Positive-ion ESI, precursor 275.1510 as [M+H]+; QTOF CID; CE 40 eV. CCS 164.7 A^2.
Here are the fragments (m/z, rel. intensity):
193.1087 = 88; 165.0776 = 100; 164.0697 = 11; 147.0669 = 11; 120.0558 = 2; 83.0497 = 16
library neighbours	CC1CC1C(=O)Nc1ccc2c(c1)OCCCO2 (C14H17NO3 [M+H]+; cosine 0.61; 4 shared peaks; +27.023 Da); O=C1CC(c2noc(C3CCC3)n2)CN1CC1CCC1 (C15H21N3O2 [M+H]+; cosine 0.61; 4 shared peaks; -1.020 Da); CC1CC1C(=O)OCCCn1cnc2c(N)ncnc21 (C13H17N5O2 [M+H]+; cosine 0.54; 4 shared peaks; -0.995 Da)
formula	C14H18N4O2
fragments	193.1087 C9H13N4O+, 165.0776 C7H9N4O+, 83.0497 C5H7O+
smiles	CCn1c(C)cc2[nH]nc(NC(=O)C3CC3C)c2c1=O
